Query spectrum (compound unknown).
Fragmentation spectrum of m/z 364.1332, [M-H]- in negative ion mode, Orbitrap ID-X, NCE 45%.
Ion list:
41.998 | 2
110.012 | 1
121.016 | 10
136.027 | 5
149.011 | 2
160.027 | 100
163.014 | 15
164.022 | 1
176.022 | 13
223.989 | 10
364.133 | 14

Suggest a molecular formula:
C17H23N3O4S
What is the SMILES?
CC(C1CCCCC1)N(C)S(=O)(=O)c1ccc2[nH]c(=O)[nH]c(=O)c2c1
